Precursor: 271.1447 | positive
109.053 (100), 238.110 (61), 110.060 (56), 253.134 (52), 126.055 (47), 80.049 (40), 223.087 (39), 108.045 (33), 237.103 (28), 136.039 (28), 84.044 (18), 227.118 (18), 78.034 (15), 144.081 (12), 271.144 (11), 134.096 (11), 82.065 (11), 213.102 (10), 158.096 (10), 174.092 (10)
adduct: [M+H]+
neutral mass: 270.1368
candidate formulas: C16H18N2O2 (+2.2 ppm), C14H23O3P (-3.9 ppm), C11H24FO4P (-8.1 ppm); 19 CHNOPSFCl formulas within 10 ppm
formula: C16H18N2O2
fragments: 253.134 C16H17N2O+; 238.110 C15H14N2O+; 110.060 C6H8NO+; 109.053 C6H7NO+; 80.049 C5H6N+
smiles: CCc1cccc(C)c1NC(=O)c1ccn(C)c(=O)c1
instrument: Bruker timsTOF Pro 2
collision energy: 40 eV
ccs: 164.8
